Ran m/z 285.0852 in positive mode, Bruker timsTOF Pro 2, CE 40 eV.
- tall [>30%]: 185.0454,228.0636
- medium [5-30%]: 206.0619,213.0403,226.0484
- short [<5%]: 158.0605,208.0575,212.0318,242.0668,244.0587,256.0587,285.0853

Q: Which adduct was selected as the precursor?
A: [M+H]+
Q: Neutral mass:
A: 284.0773
Q: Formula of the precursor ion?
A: C13H12F3N2O2+
Q: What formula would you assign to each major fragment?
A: 228.0636 C11H9F3NO+, 213.0403 C10H6F3NO+, 185.0454 C9H6F3N+
Q: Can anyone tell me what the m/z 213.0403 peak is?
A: C10H6F3NO+
Q: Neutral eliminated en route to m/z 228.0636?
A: C2H3NO
Q: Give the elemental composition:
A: C13H11F3N2O2
Q: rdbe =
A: 8
Q: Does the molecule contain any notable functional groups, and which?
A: amide; methoxy; benzene ring; pyridine; trifluoromethyl
Q: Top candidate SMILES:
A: CNC(=O)c1cnc2ccc(OC)cc2c1C(F)(F)F
